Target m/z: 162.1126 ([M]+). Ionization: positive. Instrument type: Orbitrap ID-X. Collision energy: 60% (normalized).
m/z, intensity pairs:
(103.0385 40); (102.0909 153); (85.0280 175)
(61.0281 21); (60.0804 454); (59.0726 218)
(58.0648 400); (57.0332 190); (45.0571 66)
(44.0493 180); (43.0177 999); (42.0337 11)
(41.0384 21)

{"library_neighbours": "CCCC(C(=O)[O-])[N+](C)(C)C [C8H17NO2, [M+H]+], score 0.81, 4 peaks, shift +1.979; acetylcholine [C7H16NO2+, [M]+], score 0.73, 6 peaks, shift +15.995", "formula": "C7H16NO3+", "precursor_ion": "C7H16NO3+", "np_class": "Fatty acids > Fatty esters > Fatty acyl carnitines", "groups": "carboxylic acid, alcohol, quaternary ammonium", "smiles": "C[N+](C)(C)CC(O)CC(=O)O", "name": "L-carnitine", "reported_from": "Homo sapiens, Caenorhabditis elegans"}
